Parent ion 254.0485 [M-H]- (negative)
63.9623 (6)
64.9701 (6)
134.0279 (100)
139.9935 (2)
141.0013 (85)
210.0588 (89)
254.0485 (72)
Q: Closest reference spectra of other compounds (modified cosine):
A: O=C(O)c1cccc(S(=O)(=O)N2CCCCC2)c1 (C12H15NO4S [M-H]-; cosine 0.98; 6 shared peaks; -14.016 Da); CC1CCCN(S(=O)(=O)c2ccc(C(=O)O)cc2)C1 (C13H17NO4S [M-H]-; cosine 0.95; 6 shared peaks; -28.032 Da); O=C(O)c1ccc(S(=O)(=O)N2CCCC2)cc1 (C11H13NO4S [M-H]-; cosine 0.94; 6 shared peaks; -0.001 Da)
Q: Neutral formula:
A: C11H13NO4S
Q: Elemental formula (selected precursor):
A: C11H12NO4S-
Q: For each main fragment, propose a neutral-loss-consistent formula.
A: 210.0588 C10H12NO2S-, 141.0013 C6H5O2S-, 134.0279 C4H8NO2S-, 64.9701 HO2S-, 63.9623 O2S-
Q: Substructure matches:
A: carboxylic acid; sulfonamide; benzene ring; pyrrolidine
Q: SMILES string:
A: O=C(O)c1cccc(S(=O)(=O)N2CCCC2)c1
Q: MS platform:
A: Orbitrap ID-X
Q: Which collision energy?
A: NCE 20
